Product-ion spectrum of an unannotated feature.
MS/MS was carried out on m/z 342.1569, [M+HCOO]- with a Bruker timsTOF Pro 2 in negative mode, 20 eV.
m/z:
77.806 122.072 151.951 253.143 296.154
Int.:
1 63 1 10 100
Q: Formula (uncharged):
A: C16H19N5O
Q: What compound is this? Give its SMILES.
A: c1(C(C(N)=O)N2CCn3c(nnc3C3CC3)C2)ccccc1
Q: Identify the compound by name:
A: 2-{3-cyclopropyl-5H,6H,7H,8H-[1,2,4]triazolo[4,3-a]pyrazin-7-yl}-2-phenylacetamide
